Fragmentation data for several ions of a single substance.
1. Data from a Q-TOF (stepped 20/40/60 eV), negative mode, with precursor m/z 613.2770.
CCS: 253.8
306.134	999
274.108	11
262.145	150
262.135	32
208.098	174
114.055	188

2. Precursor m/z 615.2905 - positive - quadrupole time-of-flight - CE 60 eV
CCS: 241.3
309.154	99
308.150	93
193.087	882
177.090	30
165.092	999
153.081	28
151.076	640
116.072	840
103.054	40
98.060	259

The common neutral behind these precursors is 307.1421 from 613.2770 as [2M-H]-, 307.1416 from 615.2905 as [2M+H]+.
Empirical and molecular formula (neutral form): C16H21NO5
Can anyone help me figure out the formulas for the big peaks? from the [2M+H]+ precursor, 193.087 C11H13O3+, 165.092 C10H13O2+, 151.076 C9H11O2+, 116.072 C5H10NO2+, 98.060 C5H8NO+
Canonical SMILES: COc1cc(CCC(=O)N2CCC(C(=O)O)C2)cc(OC)c1
